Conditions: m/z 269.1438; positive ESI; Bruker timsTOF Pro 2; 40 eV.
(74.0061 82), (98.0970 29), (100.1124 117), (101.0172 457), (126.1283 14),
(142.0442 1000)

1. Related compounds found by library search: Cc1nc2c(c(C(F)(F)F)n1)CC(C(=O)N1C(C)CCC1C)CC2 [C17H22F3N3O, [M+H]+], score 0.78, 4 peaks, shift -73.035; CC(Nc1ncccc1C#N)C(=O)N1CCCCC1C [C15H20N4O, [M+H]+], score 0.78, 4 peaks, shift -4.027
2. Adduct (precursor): [M+H]+
3. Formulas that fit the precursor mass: C12H20N4OS (+2.8 ppm), C10H22FN2O3P (+4.9 ppm), C9H24N4OS2 (-9.8 ppm); 17 CHNOPSFCl formulas within 10 ppm
4. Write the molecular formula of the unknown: C12H20N4OS
5. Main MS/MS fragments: 142.0442 C5H8N3S+; 101.0172 C3H5N2S+; 100.1124 C6H14N+
6. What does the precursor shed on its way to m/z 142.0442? C7H13NO
7. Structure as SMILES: Cc1nsc(NC(C)C(=O)N2CCCCC2C)n1
